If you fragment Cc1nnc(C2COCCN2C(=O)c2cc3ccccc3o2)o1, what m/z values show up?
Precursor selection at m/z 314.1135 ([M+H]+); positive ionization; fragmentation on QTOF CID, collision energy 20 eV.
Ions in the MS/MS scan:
strong (>30%): 230.082 145.029
medium (5-30%): 314.114 229.061
weak (<5%): 168.077
